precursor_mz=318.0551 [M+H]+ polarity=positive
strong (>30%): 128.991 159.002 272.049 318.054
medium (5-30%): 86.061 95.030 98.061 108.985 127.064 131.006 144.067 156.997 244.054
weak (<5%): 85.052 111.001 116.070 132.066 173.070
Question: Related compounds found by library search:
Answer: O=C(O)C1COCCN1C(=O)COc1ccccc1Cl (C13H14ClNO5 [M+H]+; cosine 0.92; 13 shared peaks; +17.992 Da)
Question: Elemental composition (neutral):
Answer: C13H13ClFNO5
Question: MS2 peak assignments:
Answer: 272.049 C12H12ClFNO3+; 159.002 C7H5ClFO+; 128.991 C6H3ClF+
Question: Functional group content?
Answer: carboxylic acid; amide; benzene ring; morpholine; aryl fluoride; aryl chloride
Question: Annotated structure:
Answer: O=C(O)C1CN(C(=O)COc2ccc(F)c(Cl)c2)CCO1
Question: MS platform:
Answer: Bruker timsTOF Pro 2
Question: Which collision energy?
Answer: stepped 20/40/60 eV
